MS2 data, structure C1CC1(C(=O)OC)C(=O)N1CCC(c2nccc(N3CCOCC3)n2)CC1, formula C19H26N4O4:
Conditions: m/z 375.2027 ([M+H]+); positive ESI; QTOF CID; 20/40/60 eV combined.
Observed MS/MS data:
* 375.2038 | 999 <C19H27N4O4+>
* 275.1507 | 253 <C14H19N4O2+>
* 343.1772 | 186 <C18H23N4O3+>
* 127.0399 | 165 <C6H7O3+>
* 95.0135 | 132 <C5H3O2+>
* 232.1450 | 120 <C13H18N3O+>
* 247.1555 | 57 <C13H19N4O+>
* 97.0291 | 42 <C5H5O2+>
* 218.1284 | 33 <C12H16N3O+>
* 325.1659 | 30 <C18H21N4O2+>
* 204.1131 | 24 <C11H14N3O+>
* 230.1296 | 20 <C13H16N3O+>
